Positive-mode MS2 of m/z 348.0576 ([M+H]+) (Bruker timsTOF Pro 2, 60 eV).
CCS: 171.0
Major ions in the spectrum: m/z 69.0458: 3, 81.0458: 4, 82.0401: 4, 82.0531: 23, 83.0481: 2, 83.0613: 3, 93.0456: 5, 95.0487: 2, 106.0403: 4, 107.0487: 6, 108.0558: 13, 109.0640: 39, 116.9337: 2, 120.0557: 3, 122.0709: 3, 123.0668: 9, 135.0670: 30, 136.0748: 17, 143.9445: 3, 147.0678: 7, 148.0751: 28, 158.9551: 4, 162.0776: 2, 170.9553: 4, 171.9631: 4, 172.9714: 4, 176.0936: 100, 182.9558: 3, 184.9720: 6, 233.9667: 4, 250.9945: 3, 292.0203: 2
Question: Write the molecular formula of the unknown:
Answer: C13H14BrN7
Question: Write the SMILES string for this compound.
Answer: Cc1cc(N(C)Cc2ncc(Br)cn2)n2nc(C)nc2n1
